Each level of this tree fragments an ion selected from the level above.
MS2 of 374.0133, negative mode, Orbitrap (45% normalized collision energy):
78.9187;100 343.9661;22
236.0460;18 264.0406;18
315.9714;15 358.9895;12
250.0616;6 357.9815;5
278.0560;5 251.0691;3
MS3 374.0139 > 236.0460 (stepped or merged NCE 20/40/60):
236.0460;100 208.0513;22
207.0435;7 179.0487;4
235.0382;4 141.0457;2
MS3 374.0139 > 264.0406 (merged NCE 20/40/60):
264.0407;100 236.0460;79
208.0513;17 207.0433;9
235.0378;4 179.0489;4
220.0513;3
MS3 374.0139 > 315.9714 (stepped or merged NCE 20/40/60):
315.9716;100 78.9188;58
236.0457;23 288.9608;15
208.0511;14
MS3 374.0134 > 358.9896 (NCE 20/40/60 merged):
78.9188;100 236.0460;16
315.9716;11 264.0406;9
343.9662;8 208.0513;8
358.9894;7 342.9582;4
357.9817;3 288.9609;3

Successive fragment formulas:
C16H13BrN3O3- -(C3H6O)-> C13H7BrN3O2-
C16H13BrN3O3- -(CH3)-> C15H10BrN3O3-
The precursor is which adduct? [M-H]-. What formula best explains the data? C16H14BrN3O3. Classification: Diazanaphthalenes / Benzodiazines. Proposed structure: c1(O)ccc(Nc2ncnc3cc(OC)c(OC)cc23)cc1Br. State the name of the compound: WHI-P154.
